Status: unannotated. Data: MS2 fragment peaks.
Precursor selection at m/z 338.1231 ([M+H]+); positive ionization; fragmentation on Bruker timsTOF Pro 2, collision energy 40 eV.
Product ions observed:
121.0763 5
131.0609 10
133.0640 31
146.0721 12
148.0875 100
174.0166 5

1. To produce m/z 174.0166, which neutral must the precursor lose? C8H12N4
2. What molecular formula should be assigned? C15H14F3N5O
3. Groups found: amide; aniline nitrogen; pyridine; pyrrolidine; trifluoromethyl
4. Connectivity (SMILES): Nc1ccc(C2CCCN2C(=O)c2ccncc2C(F)(F)F)nn1
5. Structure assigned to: 6-{1-[3-(trifluoromethyl)pyridine-4-carbonyl]pyrrolidin-2-yl}pyridazin-3-amine
